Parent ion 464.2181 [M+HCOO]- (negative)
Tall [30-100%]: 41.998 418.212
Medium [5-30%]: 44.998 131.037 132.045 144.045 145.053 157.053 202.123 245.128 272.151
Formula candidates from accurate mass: C17H33N5O5S (-0.8 ppm), C25H29N3O3 (-2.4 ppm), C15H30ClF4N7 (+2.8 ppm); 42 CHNOPSFCl formulas within 5 ppm
Which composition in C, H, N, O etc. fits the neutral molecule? C25H29N3O3
Fragmentation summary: 418.212 C25H28N3O3-; 245.128 C14H17N2O2-; 157.053 C10H7NO-; 145.053 C9H7NO-; 144.045 C9H6NO-; 132.045 C8H6NO-; 131.037 C8H5NO-; 41.998 CNO-
Annotation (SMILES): COc1ccc2[nH]cc(CCNC(=O)C(CC(C)C)N3Cc4ccccc4C3=O)c2c1
What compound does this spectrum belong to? EiM08-27871
MS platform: Orbitrap ID-X, MSn scans merged into one pseudo-MS2
Collision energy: merged NCE 15/20/40/60
